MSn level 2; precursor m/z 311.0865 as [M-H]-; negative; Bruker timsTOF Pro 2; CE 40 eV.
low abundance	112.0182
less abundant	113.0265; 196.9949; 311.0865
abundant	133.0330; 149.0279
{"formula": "C14H17FN2O3S", "smiles": "CC1CN(S(=O)(=O)c2c[nH]c3cccc(F)c23)CC1CO"}
